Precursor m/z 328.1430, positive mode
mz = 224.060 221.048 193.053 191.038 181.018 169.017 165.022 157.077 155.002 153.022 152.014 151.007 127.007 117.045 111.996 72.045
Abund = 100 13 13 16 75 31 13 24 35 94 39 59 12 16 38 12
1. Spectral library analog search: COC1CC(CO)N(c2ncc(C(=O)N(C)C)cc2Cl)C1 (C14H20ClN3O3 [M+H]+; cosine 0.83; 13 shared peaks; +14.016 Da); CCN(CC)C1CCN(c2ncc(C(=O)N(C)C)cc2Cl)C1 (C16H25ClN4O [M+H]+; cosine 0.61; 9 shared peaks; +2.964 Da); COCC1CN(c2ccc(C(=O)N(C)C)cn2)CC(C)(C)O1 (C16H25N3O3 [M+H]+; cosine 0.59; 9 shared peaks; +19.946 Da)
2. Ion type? [M+H]+
3. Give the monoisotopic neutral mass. 327.1350
4. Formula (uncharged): C15H22ClN3O3
5. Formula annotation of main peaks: 224.060 C10H11ClN3O+, 181.018 C8H6ClN2O+, 153.022 C7H6ClN2+, 151.007 C7H4ClN2+, 111.996 C5H3ClN+
6. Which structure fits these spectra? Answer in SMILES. COCC1CC(OC)CN1c1ncc(C(=O)N(C)C)cc1Cl
7. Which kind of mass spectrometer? Bruker timsTOF Pro 2
8. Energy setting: 60 eV
9. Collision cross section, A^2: 176.7
